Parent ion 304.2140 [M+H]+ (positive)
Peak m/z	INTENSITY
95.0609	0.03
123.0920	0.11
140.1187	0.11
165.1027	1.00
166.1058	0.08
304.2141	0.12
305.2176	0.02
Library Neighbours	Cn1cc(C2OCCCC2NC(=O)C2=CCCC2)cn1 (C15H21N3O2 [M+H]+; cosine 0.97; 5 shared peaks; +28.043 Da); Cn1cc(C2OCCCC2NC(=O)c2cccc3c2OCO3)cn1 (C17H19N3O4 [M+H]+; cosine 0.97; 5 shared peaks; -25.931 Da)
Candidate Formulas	C16H25N5O (+2.7 ppm), C14H30N3O2P (-2.8 ppm), C16H33NS2 (+4.2 ppm), C13H29N5OS (-8.4 ppm); 8 CHNOPSFCl formulas within 10 ppm
Formula	C16H25N5O
Precursor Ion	C16H26N5O+
Fragments	165.1027 C9H13N2O+; 140.1187 C7H14N3+; 123.0920 C7H11N2+
Smiles	CC(CCn1cccn1)NC1CCCOC1c1cnn(C)c1
Name	(2R,3S)-2-(1-methyl-1H-pyrazol-4-yl)-N-[4-(1H-pyrazol-1-yl)butan-2-yl]oxan-3-amine
Instrument	Bruker timsTOF Pro 2
Collision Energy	20 eV
Ccs	169.7
